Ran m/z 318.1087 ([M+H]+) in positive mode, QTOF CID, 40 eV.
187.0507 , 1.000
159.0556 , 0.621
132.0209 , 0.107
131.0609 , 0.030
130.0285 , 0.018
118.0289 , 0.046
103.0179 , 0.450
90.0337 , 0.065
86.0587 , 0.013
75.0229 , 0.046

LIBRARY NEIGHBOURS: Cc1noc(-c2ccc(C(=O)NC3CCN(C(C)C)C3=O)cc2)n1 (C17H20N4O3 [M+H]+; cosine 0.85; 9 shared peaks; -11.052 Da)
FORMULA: C15H15N3O5
FRAGMENTS: 187.0507 C10H7N2O2+, 159.0556 C9H7N2O+, 118.0289 C7H4NO+, 103.0179 C7H3O+, 90.0337 C6H4N+, 75.0229 C6H3+
GROUPS: carboxylic acid; amide; benzene ring; morpholine
SMILES: Cc1noc(-c2ccc(C(=O)N3CCOC(C(=O)O)C3)cc2)n1
